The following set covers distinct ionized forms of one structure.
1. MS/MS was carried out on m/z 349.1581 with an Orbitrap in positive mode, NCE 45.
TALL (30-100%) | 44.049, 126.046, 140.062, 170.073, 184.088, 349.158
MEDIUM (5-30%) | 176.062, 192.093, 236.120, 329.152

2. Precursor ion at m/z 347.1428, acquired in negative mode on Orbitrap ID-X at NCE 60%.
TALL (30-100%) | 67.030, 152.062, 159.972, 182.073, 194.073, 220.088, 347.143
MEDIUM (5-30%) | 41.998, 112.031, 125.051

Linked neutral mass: 348.1508 from 349.1581 as [M+H]+; 348.1501 from 347.1428 as [M-H]-
{"formula": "C16H18F2N6O", "fragments": "from the [M+H]+ precursor, 184.088 C8H11FN3O+; 170.073 C7H9FN3O+; 140.062 C6H7FN3+; 126.046 C5H5FN3+; 44.049 C2H6N+", "smiles": "c1nc(N2CC3CN(c4nc(CC)c(F)c(=O)[nH]4)CC3C2)ncc1F"}
